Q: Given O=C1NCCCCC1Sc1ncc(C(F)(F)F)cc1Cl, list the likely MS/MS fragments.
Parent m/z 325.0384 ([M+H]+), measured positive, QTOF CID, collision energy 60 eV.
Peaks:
67.0549 51
84.0813 999
116.0532 47
159.9765 90
168.9751 36
177.9939 67
179.9826 433
181.9917 211
203.0020 67
212.9627 36
213.9704 291
217.9640 109
219.0058 60
225.9709 71
237.9705 928
251.9862 58
